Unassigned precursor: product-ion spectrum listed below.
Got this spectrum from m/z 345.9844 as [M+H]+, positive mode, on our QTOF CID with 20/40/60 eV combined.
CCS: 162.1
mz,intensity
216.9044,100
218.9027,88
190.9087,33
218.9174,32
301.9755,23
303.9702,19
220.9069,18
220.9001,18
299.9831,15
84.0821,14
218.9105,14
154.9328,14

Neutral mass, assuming [M+H]+: 345.9844 - 1.0073 = 344.9771 Da.
Elemental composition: C13H13BrClNO3, +1.1 ppm, RDBE 7.
The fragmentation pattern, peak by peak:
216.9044 C7H3BrClO+, loss of C6H11NO2
84.0821 C5H10N+, loss of C8H4BrClO3
Annotation: O=C(NC1(C(=O)O)CCCC1)c1cc(Cl)ccc1Br, C13H13BrClNO3
